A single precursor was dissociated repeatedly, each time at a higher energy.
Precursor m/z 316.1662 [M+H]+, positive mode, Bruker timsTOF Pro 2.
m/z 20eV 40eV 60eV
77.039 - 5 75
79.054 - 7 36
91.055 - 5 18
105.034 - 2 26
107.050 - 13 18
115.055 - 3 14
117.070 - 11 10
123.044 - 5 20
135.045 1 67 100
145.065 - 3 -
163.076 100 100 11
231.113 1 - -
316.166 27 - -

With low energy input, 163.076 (C10H11O2+) is the prominent product ion; with high energy input, 135.045 (C8H7O2+) is.
Best-fit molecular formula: C17H21N3O3. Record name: (1R,2R,3S)-3-{[(3,4-dihydro-2H-1,5-benzodioxepin-6-yl)methyl]amino}-2-(1H-pyrazol-1-yl)cyclobutan-1-ol. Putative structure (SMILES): OC1CC(NCc2cccc3c2OCCCO3)C1n1cccn1.
